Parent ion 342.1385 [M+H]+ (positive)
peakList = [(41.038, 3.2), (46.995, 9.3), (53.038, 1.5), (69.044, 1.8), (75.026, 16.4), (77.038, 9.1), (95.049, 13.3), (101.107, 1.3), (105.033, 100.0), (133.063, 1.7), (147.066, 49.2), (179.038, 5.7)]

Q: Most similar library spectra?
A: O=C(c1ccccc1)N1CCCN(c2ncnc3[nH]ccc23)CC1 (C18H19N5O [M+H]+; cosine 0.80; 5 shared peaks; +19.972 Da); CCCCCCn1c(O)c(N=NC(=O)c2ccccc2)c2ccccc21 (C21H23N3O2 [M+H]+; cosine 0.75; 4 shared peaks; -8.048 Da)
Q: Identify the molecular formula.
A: C17H19N5OS
Q: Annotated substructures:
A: amide; thioether; benzene ring
Q: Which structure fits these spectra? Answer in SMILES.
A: c1cccc(C(=O)NCCc2nnc3ccc(SC(C)C)nn23)c1
Q: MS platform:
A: Orbitrap ID-X
Q: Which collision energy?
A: NCE 60%
